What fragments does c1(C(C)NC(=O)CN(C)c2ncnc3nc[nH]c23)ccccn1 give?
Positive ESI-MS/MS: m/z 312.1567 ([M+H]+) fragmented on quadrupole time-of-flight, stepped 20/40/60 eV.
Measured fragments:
**S [30-100%]** 162.0781 [C7H8N5+] 190.0731 [C8H8N5O+]
**M [5-30%]** 94.0405 119.0355 [C5H3N4+] 121.0512 [C5H5N4+] 135.0671
**W [0-5%]** 106.0656 [C7H8N+] 108.0559 118.0403 123.0919 [C7H11N2+] 134.0591 [C8H8NO+] 312.1584 [C15H18N7O+]
Ion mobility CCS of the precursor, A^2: 174.5
